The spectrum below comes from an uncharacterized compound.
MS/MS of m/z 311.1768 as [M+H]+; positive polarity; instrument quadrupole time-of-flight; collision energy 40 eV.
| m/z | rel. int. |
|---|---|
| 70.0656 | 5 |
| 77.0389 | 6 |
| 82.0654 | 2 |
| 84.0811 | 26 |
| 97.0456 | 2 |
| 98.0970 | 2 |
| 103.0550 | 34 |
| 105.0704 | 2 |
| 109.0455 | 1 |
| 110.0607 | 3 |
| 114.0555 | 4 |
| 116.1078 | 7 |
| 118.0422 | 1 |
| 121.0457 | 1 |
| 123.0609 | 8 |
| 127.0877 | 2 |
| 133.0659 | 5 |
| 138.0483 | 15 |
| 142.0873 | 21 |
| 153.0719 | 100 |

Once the [M+H]+ adduct is accounted for, M = 311.1768 - 1.0073 = 310.1695 Da.
Formula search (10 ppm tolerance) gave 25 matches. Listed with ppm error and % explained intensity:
C16H23FN2O3 +0.8 ppm, 100%
C19H22N2O2 +4.5 ppm, 95%
C12H19FN8O +9.5 ppm, 90%
Under C16H23FN2O3, m/z 123.0609 reads as C8H8F+; under C19H22N2O2 it has no valid formula.
Most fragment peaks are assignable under C16H23FN2O3, so it is kept (+0.8 ppm, RDBE 6).
Fragment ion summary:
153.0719 C9H10FO+, loss of C7H14N2O2
142.0873 C7H12NO2+, loss of C9H12FNO
138.0483 C8H7FO+, loss of C8H17N2O2
123.0609 C8H8F+, loss of C8H16N2O3
84.0811 C5H10N+, loss of C11H14FNO3; tetrahydropyridinium (piperidine type)
Explained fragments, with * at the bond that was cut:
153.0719 *C(C)c1c(F)cccc1OC
142.0873 *C(=O)N1CCC(OC)CC1
123.0609 *c1cccc(F)c1C(*)C
84.0811 *C1CCN(*)CC1
The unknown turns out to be N-[1-(2-fluoro-6-methoxyphenyl)ethyl]-4-methoxypiperidine-1-carboxamide; its formula is C16H23FN2O3 and its SMILES is COc1cccc(F)c1C(C)NC(=O)N1CCC(OC)CC1.
